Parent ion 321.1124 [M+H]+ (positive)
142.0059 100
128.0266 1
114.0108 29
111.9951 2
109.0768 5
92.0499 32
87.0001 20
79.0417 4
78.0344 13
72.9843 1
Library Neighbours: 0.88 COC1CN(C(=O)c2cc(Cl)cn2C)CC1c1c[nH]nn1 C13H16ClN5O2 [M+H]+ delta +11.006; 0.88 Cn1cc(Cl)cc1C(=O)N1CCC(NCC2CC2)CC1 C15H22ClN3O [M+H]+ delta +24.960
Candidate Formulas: C14H22Cl2N2O2 (-2.2 ppm), C15H17ClN4O2 (+3.5 ppm), C8H14ClFN10O (+8.3 ppm); 69 CHNOPSFCl formulas within 10 ppm
Formula: C15H17ClN4O2
Precursor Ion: C15H18ClN4O2+
Smiles: Cn1cc(Cl)cc1C(=O)NCCC(=O)NCc1ccccn1
Instrument: Bruker timsTOF Pro 2
Collision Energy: 60 eV
